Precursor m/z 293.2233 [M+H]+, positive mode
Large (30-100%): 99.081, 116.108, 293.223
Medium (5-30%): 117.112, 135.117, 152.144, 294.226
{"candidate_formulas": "C10H28N8S (+0.9 ppm), C16H33ClO2 (-3.0 ppm), C17H28N2O2 (+3.2 ppm); 9 CHNOPSFCl formulas within 10 ppm", "formula": "C17H28N2O2", "rdbe": "5", "name": "1-[(oxan-4-yl)methyl]-3-{tricyclo[5.2.1.0,2,6]decan-8-yl}urea", "smiles": "O=C(NCC1CCOCC1)NC1CC2CC1C1CCCC21", "instrument": "Bruker timsTOF Pro 2", "collision_energy": "20 eV", "ccs": "174.6"}
